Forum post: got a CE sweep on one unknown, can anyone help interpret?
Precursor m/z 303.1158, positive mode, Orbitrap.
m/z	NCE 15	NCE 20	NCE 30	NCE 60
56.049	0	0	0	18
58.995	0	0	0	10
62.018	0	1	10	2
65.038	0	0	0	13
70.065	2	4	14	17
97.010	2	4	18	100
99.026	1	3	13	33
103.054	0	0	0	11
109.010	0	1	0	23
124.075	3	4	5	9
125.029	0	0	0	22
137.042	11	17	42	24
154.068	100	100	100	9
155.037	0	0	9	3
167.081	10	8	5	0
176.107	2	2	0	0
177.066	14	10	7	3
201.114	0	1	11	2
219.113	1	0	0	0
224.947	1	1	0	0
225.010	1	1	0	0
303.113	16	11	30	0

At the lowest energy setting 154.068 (C8H12NS+) is the base peak; at the highest, 97.010 (C5H5S+) is.
Q: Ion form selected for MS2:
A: [M+H]+
Q: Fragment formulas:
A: 177.066 C9H9N2O2+, 154.068 C8H12NS+, 137.042 C8H9S+, 125.029 C6H7NS+, 109.010 C6H5S+, 97.010 C5H5S+, 70.065 C4H8N+, 65.038 C5H5+
Q: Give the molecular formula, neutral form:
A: C16H18N2O2S
Q: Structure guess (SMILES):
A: COc1cccc(NC(=O)NCC2(c3cccs3)CC2)c1
